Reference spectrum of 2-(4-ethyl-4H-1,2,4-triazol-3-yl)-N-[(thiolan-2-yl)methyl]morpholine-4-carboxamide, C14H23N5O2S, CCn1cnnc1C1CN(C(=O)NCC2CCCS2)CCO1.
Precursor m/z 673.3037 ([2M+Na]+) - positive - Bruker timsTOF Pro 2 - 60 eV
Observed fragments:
m/z: 112.0755 205.1058 348.1461
height: 3 24 100
ion: [C6H10NO+] [C8H14N4NaO+] [C14H23N5NaO2S+]
Collision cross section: 249.9
